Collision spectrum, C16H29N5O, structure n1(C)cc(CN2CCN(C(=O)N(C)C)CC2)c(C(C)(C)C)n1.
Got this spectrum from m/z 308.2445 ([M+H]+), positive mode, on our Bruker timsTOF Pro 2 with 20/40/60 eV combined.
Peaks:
above 30% of base peak: 151.124 [C9H15N2+]. 5-30%: 97.076 [C5H9N2+], 109.077 [C6H9N2+]. below 5%: 123.092 [C7H11N2+].
CCS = 178.0
